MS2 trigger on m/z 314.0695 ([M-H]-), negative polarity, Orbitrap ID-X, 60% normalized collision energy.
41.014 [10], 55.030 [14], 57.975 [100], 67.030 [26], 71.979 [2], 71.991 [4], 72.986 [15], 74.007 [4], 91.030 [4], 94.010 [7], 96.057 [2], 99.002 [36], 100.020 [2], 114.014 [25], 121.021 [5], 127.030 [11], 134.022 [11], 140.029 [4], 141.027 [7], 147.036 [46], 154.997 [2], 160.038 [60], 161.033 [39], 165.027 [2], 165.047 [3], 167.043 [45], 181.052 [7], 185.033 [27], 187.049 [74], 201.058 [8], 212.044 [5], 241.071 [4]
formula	C12H12F3N5S
fragments	187.049 C8H6F3N2-, 160.038 C7H5F3N-, 147.036 C8H4FN2-
smiles	Cc1nnc(N2CC(Nc3ccc(C(F)(F)F)cn3)C2)s1
